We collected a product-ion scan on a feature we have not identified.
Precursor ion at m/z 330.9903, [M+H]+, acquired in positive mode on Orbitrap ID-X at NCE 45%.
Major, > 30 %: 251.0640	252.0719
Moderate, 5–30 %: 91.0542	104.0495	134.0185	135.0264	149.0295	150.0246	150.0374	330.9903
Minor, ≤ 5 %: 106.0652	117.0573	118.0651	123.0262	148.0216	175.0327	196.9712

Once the [M+H]+ adduct is accounted for, M = 330.9903 - 1.0073 = 329.9830 Da.
Elemental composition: C15H11BrN2S, +1.2 ppm, RDBE 11.
So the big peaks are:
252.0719 C15H12N2S+, loss of a bromine radical (Br)
251.0640 C15H11N2S+, loss of hydrogen bromide (BrH)
Annotation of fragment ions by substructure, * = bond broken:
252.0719 *c1ccc(Nc2nc(-c3ccccc3)cs2)cc1
251.0640 *c1ccc(Nc2nc(-c3ccccc3)cs2)cc1
Hence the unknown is Brc1ccc(Nc2nc(-c3ccccc3)cs2)cc1, corresponding to C15H11BrN2S.
